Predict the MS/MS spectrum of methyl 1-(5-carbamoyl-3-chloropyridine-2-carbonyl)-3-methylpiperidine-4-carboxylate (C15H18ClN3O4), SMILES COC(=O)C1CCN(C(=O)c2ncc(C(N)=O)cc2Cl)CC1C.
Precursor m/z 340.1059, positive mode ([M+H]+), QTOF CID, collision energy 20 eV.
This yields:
340.1064	999	C15H19ClN3O4+
308.0801	250	C14H15ClN3O3+
280.0852	687	C13H15ClN3O2+
182.9962	79	C7H4ClN2O2+
Ion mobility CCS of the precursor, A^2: 175.7
